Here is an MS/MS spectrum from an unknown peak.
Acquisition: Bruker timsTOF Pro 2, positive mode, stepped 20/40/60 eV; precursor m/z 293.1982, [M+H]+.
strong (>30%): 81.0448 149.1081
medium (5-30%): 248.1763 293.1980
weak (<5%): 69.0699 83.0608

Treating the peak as [M+H]+ leaves a neutral of 293.1982 - 1.0073 = 292.1909 Da.
11 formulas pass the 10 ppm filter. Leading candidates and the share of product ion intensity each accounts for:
C8H24N10S +1.1 ppm, 42%
C15H24N4O2 +3.4 ppm, 100%
C8H21FN10O +8.7 ppm, 100%
Parsimony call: C15H24N4O2 (+3.4 ppm, RDBE 6) beats C8H21FN10O, which covers the fragments equally but needs more heteroatom kinds.
The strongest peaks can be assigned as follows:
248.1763 C14H22N3O+, loss of formamide (or NH3 + CO) (CH3NO)
149.1081 C9H13N2+, loss of C6H12N2O2
81.0448 C4H5N2+, loss of C11H20N2O2
Fragment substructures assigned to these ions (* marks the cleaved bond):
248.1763 *C1C(C)OCCN1Cc1ccn(C2CCCC2)n1
149.1081 *Cc1ccn(C2CCCC2)n1
81.0448 *Cc1ccn(*)n1
Formula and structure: C15H24N4O2; N1(Cc2ccn(C3CCCC3)n2)CCOC(C)C1C(N)=O
Isomers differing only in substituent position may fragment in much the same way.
